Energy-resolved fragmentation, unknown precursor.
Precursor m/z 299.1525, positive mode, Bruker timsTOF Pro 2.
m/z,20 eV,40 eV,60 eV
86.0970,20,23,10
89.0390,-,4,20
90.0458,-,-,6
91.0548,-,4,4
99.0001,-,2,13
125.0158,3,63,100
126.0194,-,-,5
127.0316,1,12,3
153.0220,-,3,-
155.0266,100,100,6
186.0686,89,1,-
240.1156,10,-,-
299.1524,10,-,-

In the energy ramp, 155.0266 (C8H8ClO+) starts as the base peak and 125.0158 (C7H6Cl+) ends as it.
Precursor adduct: [M+H]+. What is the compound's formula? C15H23ClN2O2. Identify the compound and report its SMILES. CC(C)(C)C(N)C(=O)N(C)Cc1cc(Cl)ccc1OC.
